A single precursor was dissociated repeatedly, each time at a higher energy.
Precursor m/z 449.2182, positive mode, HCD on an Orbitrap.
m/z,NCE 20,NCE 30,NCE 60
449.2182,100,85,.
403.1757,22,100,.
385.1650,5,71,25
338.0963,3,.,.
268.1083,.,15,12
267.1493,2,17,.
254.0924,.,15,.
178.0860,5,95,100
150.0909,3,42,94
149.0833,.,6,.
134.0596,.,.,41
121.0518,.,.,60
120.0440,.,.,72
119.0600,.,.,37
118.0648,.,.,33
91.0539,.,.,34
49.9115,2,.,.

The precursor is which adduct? [M+H]+. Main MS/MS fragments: 403.1757 C23H23N4O3+, 385.1650 C23H21N4O2+, 268.1083 C15H14N3O2+, 254.0924 C14H12N3O2+, 150.0909 C9H12NO+, 134.0596 C8H8NO+, 120.0440 C7H6NO+, 118.0648 C8H8N+. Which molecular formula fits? C25H28N4O4. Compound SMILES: CCOC(=O)c1nn(-c2ccc(C)cc2)c(=O)cc1N1CCN(c2ccccc2OC)CC1.
